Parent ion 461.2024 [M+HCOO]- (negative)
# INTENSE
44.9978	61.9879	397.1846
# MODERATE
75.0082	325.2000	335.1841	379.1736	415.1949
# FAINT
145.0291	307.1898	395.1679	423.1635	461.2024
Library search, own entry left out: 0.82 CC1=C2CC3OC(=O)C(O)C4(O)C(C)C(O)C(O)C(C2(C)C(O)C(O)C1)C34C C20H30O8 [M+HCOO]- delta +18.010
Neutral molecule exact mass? 416.2046
Q: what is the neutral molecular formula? C20H32O9
Into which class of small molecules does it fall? Lipids and lipid-like molecules > Prenol lipids > Terpene lactones
Translate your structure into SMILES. CC1C(O)C(O)C2C3(C)C(O)C(O)CC(C)(O)C3CC3OC(=O)C(O)C1(O)C32C
MS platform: Orbitrap ID-X
Which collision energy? 30% (normalized)
